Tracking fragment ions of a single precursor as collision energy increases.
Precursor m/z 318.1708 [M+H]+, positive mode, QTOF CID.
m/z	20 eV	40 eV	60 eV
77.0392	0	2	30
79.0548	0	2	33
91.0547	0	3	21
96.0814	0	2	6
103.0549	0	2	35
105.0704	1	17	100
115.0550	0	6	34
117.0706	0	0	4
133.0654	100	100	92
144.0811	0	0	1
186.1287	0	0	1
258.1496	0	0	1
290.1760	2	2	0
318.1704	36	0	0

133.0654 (C9H9O+) rules the low-energy spectrum, and 105.0704 (C8H9+) rules the high-energy one.
Formula: C18H23NO4
Name: 3-[1-(3,4-dihydro-1H-2-benzopyran-1-carbonyl)piperidin-3-yl]propanoic acid
Smiles: O=C(O)CCC1CCCN(C(=O)C2OCCc3ccccc32)C1
